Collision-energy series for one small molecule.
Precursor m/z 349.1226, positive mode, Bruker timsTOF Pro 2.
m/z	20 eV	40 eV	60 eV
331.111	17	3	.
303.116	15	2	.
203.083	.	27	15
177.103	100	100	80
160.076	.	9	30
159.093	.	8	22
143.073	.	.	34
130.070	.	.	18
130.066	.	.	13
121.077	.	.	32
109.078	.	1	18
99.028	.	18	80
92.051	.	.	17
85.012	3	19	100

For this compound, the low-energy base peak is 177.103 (C10H13N2O+) and the high-energy base peak is 85.012 (C4H5S+).
ADDUCT	[M+H]+
FRAGMENTS	331.111 C17H19N2O3S+; 303.116 C16H19N2O2S+; 203.083 C11H11N2O2+; 177.103 C10H13N2O+; 160.076 C10H10NO+; 159.093 C10H11N2+; 143.073 C10H9N+; 130.070 C6H12NS+
FORMULA	C17H20N2O4S
SMILES	O=C(CC1(C(=O)O)CCSC1)Nc1cccc(N2CCCC2=O)c1
NAME	3-({[3-(2-oxopyrrolidin-1-yl)phenyl]carbamoyl}methyl)thiolane-3-carboxylic acid
